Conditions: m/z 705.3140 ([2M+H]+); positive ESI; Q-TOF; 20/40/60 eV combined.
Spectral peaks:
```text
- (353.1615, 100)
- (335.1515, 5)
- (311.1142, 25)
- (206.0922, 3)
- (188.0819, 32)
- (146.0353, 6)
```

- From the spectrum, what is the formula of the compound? C19H20N4O3
- What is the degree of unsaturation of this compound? 12
- Canonical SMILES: CC(C)n1ncc2cc(C(=O)NCC(C(=O)O)c3ccccc3)cnc21
- Compound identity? 2-phenyl-3-{[1-(propan-2-yl)-1H-pyrazolo[3,4-b]pyridin-5-yl]formamido}propanoic acid
